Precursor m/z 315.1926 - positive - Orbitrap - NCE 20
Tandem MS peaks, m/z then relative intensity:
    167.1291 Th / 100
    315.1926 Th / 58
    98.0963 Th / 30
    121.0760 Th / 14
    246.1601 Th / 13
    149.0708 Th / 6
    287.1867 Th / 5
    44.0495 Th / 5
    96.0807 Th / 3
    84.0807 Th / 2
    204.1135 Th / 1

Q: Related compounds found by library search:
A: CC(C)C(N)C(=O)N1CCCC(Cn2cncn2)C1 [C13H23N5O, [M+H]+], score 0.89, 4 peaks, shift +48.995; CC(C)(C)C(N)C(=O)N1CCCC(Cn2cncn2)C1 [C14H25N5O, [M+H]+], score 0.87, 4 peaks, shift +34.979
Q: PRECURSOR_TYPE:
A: [M+H]+
Q: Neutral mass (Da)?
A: 314.1855
Q: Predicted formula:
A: C16H22N6O
Q: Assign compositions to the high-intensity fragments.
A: 167.1291 C8H15N4+; 121.0760 C7H9N2+; 98.0963 C6H12N+
Q: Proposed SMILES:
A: O=C(C1CCc2cn[nH]c2C1)N1CCCC(Cn2ccnn2)C1
